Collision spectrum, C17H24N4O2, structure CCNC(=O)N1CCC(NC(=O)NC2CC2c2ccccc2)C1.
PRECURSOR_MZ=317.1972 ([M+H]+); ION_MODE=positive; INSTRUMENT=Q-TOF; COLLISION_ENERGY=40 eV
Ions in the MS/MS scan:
70.066:7[C4H8N+] 85.040:17[C3H5N2O+] 87.092:17[C4H11N2+] 91.055:11[C7H7+] 113.072:49[C5H9N2O+] 115.055:28[C9H7+] 117.071:100[C9H9+] 134.097:9[C9H12N+] 139.051:12[C6H7N2O2+] 158.129:3[C7H16N3O+] 184.109:5[C8H14N3O2+] 272.140:5[C15H18N3O2+]
